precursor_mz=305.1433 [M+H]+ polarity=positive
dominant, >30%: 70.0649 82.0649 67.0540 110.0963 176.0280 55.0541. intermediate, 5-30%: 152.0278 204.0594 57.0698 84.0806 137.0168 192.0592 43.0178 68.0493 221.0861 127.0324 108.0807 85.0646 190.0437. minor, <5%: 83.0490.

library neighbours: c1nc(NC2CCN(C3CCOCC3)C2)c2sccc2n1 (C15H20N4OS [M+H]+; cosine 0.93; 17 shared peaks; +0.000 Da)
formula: C15H20N4OS
fragments: 176.0280 C8H6N3S+; 110.0963 C7H12N+; 82.0649 C5H8N+; 70.0649 C4H8N+; 67.0540 C5H7+
smiles: c1cc2sc(NC3CCN(C4CCOCC4)C3)nc2cn1
instrument: Orbitrap ID-X
collision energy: 60% (normalized)
